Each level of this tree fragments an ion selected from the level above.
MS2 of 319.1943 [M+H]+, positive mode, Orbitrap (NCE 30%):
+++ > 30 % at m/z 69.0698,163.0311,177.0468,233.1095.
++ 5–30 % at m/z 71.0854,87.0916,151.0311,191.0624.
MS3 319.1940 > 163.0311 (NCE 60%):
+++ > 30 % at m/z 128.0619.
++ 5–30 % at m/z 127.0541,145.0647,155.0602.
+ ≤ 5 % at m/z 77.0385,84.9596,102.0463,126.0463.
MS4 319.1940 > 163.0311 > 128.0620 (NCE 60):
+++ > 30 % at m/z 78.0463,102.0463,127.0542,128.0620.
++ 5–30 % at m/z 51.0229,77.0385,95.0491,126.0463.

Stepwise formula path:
C19H28ClN2+ -(C9H20N2)-> C10H8Cl+ -(Cl)-> C10H8+
Which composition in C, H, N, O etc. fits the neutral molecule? C19H27ClN2
Report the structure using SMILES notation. CC1(C)CCC(CN2CCNCC2)=C(c2ccc(Cl)cc2)C1
